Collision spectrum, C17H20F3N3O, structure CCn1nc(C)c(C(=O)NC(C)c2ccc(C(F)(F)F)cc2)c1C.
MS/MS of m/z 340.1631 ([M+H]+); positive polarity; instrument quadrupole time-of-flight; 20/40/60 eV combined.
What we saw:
<peak_mz>340.1639 125.1079 97.0764 133.0454 153.0514 123.0559 151.0871 173.0577 168.1135 122.0479 95.0607</peak_mz>
<i>100 29 28 22 13 11 11 11 4 3 3</i>
<label>"C17H21F3N3O+" "C7H13N2+" "C5H9N2+" "" "C9H7F2+" "C6H7N2O+" "C8H11N2O+" "C9H8F3+" "C8H14N3O+" "C6H6N2O+" "C5H7N2+"</label>
CCS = 185.9
